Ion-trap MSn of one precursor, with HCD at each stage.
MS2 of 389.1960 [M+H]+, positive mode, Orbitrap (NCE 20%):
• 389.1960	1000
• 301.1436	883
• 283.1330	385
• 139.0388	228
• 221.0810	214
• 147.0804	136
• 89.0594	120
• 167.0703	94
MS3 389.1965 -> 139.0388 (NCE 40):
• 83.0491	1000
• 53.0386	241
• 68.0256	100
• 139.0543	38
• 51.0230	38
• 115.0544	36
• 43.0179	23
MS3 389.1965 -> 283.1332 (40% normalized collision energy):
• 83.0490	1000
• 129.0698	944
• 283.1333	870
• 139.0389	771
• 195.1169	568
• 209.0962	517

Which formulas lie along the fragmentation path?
C22H29O6+ -(C15H22O3)-> C7H7O3+
C22H29O6+ -(C4H10O3)-> C18H19O3+
{"formula": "C22H28O6", "class": "Pyranones and derivatives", "smiles": "COc1cc(=O)oc(C=CC=CC=CC=CC2(C)OC(C)C(C)(O)C2O)c1C", "name": "7-desmethylcitreoviridin"}
